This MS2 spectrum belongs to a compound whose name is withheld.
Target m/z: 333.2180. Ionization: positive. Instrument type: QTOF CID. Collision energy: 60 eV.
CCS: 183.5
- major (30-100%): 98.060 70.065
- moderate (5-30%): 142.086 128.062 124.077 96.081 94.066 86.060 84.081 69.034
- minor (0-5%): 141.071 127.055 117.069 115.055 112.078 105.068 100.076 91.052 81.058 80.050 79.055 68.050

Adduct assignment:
[M+H]+
Determine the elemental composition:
C19H28N2O3
Annotation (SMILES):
C1CN(CC(O)CN2CCCC2=O)CCC1c1ccccc1CO
